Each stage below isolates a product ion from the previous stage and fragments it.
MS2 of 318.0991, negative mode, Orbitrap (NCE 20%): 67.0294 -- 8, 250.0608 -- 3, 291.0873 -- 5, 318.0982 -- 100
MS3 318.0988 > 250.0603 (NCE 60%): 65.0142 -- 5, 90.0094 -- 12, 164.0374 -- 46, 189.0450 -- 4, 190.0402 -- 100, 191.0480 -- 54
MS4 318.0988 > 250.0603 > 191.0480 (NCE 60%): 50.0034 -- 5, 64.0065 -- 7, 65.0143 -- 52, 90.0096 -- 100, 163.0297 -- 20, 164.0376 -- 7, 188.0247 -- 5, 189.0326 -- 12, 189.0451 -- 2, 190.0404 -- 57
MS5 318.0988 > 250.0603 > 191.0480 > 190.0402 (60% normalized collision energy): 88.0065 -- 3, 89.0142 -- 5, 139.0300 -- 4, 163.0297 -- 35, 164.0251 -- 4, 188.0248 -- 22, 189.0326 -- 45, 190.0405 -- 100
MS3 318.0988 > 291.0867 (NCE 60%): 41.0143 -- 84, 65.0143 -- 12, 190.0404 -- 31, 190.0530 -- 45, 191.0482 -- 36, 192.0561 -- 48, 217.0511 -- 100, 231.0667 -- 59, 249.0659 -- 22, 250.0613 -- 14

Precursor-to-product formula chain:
C17H12N5O2- -(CHN)-> C16H11N4O2-
Which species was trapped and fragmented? [M-H]-
Identify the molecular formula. C17H13N5O2
Translate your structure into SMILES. COC(=O)c1cc2c([nH]c3ccccc32)c(-c2ccnc(N)n2)n1
